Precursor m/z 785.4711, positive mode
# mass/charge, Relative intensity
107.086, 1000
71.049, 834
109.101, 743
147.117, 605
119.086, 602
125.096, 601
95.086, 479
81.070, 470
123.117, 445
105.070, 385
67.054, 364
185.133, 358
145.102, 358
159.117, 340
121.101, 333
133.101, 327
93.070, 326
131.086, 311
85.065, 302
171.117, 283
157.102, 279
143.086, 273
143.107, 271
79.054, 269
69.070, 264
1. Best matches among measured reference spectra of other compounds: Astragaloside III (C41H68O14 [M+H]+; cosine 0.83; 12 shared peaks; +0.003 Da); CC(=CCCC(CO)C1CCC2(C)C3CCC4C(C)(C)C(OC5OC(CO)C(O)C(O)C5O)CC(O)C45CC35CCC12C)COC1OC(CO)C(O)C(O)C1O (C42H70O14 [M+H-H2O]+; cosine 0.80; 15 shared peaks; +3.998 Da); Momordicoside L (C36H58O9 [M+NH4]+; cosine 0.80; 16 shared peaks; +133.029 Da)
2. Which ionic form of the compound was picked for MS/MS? [M+H]+
3. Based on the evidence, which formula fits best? C41H68O14
4. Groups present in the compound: alcohol; glycoside; steroid-type tetracycle
5. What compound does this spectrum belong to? Isoastragaloside IV
6. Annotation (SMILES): CC(C)(OC1OC(CO)C(O)C(O)C1O)C1CCC(C)(C2C(O)CC3(C)C4CC(O)C5C(C)(C)C(OC6OCC(O)C(O)C6O)CCC56CC46CCC23C)O1
7. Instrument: Orbitrap ID-X
8. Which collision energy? NCE 60%
